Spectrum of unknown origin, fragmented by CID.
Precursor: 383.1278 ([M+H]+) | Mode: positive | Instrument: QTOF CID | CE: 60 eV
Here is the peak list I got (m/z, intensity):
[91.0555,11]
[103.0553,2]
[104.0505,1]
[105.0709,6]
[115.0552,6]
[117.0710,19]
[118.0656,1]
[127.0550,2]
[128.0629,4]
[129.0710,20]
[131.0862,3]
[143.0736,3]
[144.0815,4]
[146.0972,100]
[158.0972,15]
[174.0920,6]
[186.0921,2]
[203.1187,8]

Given [M+H]+, one obtains M = 383.1278 - 1.0073 = 382.1205 Da.
Formula: C20H19ClN4O2, +2.3 ppm, RDBE 13 (one of 148 candidates at 10 ppm).
Fragment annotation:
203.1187 C12H15N2O+, loss of C8H5ClN2O
158.0972 C11H12N+, loss of C9H8ClN3O2
146.0972 C10H12N+, loss of C10H8ClN3O2
129.0710 C10H9+, loss of C10H11ClN4O2
117.0710 C9H9+, loss of C11H11ClN4O2
105.0709 C8H9+, loss of C12H11ClN4O2
91.0555 C7H7+, loss of C13H13ClN4O2
Pieces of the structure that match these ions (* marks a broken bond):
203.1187 *CN1CCC(C(N)=O)(c2ccccc2)C1
158.0972 *CN1CCC(*)(c2ccccc2)C1
146.0972 *N1CCC(*)(c2ccccc2)C1
Everything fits 1-{[5-(3-chlorophenyl)-1,3,4-oxadiazol-2-yl]methyl}-3-phenylpyrrolidine-3-carboxamide, C20H19ClN4O2, SMILES NC(=O)C1(c2ccccc2)CCN(Cc2nnc(-c3cccc(Cl)c3)o2)C1.
